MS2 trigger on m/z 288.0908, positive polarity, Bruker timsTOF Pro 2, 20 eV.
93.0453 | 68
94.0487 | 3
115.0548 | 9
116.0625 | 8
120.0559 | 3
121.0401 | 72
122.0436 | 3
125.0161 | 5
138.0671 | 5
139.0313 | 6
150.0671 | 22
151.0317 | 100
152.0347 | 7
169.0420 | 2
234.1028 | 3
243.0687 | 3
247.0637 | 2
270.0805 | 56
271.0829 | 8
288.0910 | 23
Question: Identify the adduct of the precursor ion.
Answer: [M+H]+
Question: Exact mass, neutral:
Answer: 287.0825
Question: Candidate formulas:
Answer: C15H14ClN3O (+3.4 ppm), C9H16ClF2N3O3 (-4.5 ppm), C9H15F2NO7 (+6.5 ppm); 34 CHNOPSFCl formulas within 10 ppm
Question: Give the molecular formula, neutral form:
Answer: C15H14ClN3O
Question: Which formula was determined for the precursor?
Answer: C15H15ClN3O+
Question: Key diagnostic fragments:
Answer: 125.0161 = chlorobenzyl
Question: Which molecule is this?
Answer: N-[(1R,2S)-2-(3-chlorophenyl)cyclopropyl]-5-methylpyrazine-2-carboxamide
Question: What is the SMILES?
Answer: Cc1cnc(C(=O)NC2CC2c2cccc(Cl)c2)cn1
